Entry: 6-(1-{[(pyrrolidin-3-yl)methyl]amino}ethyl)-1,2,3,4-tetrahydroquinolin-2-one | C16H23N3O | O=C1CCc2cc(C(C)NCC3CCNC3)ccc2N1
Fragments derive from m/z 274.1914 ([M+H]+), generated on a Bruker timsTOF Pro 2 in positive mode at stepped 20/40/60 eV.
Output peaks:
101.108	4	C5H13N2+
117.058	4	C8H7N+
118.066	6	C8H8N+
130.066	4	C9H8N+
131.073	4	C9H9N+
132.081	7	C9H10N+
146.097	6	C10H12N+
174.092	100	C11H12NO+
Collision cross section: 172.0
